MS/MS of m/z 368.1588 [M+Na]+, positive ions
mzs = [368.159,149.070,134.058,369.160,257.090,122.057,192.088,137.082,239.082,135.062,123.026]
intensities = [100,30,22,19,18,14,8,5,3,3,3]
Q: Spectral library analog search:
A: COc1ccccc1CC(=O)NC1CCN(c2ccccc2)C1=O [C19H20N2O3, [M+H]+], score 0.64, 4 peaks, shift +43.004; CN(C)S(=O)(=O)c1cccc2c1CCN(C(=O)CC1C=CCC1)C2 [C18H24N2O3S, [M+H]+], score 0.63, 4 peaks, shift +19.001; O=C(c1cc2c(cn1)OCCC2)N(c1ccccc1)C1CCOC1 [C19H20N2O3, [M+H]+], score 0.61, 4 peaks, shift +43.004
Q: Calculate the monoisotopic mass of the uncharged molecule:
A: 345.1689
Q: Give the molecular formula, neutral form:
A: C18H23N3O4
Q: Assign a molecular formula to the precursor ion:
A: C18H23N3NaO4+
Q: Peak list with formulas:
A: 257.090 C12H14N2NaO3+; 192.088 C8H13N2NaO2+; 149.070 C8H9N2O+; 134.058 C6H9NNaO+; 122.057 C5H9NNaO+
Q: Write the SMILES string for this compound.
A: O=C(COc1ccc(N2CCCC2=O)cc1)NC1CCCCNC1=O
Q: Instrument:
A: Bruker timsTOF Pro 2
Q: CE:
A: 40 eV
Q: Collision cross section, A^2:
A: 255.2
